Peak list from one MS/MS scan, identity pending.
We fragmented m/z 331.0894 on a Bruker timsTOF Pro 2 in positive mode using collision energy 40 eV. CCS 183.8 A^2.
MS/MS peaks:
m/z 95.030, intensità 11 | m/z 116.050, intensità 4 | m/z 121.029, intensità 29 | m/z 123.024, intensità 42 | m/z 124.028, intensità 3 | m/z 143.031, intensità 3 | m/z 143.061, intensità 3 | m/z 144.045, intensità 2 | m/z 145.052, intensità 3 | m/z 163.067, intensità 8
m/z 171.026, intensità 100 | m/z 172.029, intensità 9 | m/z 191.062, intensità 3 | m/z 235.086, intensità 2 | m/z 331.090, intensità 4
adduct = [M+H]+
formula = C17H12F2N2O3
smiles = O=C(Nc1ccc(-c2cnco2)cc1)c1ccccc1OC(F)F
